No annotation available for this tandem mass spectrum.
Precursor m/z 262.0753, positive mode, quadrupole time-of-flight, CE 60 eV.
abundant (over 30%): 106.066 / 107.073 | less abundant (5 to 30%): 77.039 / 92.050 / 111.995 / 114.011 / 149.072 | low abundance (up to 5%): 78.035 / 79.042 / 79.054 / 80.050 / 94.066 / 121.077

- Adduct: [M+H]+
- Neutral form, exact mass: 261.0669
- Assigned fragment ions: 149.072 C8H9N2O+; 114.011 C5H5ClN+; 111.995 C5H3ClN+; 107.073 C7H9N+; 106.066 C7H8N+; 94.066 C6H8N+; 92.050 C6H6N+; 77.039 C6H5+
- Determine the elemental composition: C13H12ClN3O
- Total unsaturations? 9
- Which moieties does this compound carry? amide; pyridine; aryl chloride
- Best-matching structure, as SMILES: Cc1ccc(CNC(=O)c2cc(Cl)ccn2)cn1
